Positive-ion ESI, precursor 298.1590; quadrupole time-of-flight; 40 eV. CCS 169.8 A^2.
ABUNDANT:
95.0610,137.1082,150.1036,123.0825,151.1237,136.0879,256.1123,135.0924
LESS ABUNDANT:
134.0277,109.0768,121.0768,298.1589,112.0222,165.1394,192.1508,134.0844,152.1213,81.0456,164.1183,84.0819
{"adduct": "[M+H]+", "neutral_mass": "297.1511", "precursor_ion": "C14H24N3O2S+", "fragments": "256.1123 C11H18N3O2S+, 151.1237 C9H15N2+, 150.1036 C8H12N3+, 137.1082 C8H13N2+, 95.0610 C5H7N2+", "neutral_losses": "C3H6 (propene) to 256.1123", "formula": "C14H23N3O2S", "rdbe": "5", "groups": "sulfonamide, piperidine, pyrazole", "name": "1-(cyclopropanesulfonyl)-4-(1-propyl-1H-pyrazol-5-yl)piperidine", "smiles": "CCCn1nccc1C1CCN(S(=O)(=O)C2CC2)CC1"}
